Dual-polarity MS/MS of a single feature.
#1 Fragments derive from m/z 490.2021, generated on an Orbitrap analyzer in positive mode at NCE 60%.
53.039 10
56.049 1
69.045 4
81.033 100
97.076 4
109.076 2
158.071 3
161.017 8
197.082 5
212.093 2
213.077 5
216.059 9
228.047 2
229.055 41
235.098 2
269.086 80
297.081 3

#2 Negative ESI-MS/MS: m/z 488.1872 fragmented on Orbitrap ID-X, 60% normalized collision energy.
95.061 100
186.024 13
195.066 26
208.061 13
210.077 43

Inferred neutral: 489.1948 from 490.2021 as [M+H]+, 489.1945 from 488.1872 as [M-H]-
- Formula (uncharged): C25H27N7O2S
- Main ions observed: from the [M+H]+ precursor, 269.086 C14H13N4S+; 229.055 C11H9N4S+; 197.082 C11H9N4+; 81.033 C5H5O+; 53.039 C4H5+
- Please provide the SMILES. CCC(Sc1nc2ccccc2c2nc(CCn3nc(C)cc3C)nn12)C(=O)NCc1ccco1
